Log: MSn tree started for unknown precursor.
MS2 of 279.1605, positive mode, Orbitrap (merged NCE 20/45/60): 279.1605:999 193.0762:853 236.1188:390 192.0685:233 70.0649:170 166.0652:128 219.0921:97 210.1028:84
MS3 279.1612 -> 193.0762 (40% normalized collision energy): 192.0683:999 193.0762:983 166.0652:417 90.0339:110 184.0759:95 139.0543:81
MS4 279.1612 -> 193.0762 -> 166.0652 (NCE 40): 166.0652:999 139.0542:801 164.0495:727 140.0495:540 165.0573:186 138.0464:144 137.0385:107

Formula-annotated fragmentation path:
C17H19N4+ -(C4H10N2)-> C13H9N2+ -(CHN)-> C12H8N+
Adduct: [M+H]+
Formula: C17H18N4
Name: DREADD agonist 21
Smiles: C1CN(C2=Nc3ccccc3Nc3ccccc32)CCN1
